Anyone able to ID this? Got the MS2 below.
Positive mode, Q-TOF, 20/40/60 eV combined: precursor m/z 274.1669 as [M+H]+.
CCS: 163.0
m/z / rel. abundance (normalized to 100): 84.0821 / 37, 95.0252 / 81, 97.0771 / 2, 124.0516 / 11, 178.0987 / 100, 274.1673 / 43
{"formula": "C14H19N5O", "smiles": "CCc1nccn1C1CCCN(C(=O)c2cc[nH]n2)C1"}
